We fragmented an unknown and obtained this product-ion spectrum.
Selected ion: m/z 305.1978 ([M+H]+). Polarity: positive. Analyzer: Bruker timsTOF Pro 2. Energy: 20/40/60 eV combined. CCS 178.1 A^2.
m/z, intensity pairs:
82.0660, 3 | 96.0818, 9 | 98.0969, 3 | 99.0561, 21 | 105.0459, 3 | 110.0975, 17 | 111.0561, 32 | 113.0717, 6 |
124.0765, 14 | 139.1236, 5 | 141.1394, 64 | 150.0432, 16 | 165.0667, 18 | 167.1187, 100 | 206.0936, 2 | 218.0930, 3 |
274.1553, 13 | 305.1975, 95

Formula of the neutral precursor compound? C16H24N4O2
Proposed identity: (4aS,7aS)-N-(2-methoxy-5-methylpyridin-3-yl)-6-methyl-octahydro-1H-pyrrolo[3,4-b]pyridine-1-carboxamide
Structural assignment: COc1ncc(C)cc1NC(=O)N1CCCC2CN(C)CC21
